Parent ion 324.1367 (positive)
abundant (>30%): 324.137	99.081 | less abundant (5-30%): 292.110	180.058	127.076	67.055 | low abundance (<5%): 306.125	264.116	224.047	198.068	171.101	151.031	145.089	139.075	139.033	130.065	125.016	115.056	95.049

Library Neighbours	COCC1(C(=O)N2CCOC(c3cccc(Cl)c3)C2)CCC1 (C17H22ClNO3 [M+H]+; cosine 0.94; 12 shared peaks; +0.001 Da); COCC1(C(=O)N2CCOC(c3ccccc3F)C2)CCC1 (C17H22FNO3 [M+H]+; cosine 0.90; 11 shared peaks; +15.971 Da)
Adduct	[M+H]+
Candidate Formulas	C18H17F4N (-0.9 ppm), C17H22ClNO3 (+1.9 ppm), C13H23F2N3S2 (-2.2 ppm), C15H18FN3O4 (+4.0 ppm), C15H21ClF3NO (+9.4 ppm); 42 CHNOPSFCl formulas within 10 ppm
Formula	C17H22ClNO3
Fragments	292.110 C16H19ClNO2+, 180.058 C10H11ClN+, 127.076 C7H11O2+, 99.081 C6H11O+, 67.055 C5H7+
Neutral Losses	CH4O (methanol) to 292.110
Diagnostic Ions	125.016 = chlorobenzyl
Smiles	COCC1(C(=O)N2CCOC(c3ccc(Cl)cc3)C2)CCC1
Instrument	Bruker timsTOF Pro 2
Collision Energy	20/40/60 eV combined
Ccs	175.4
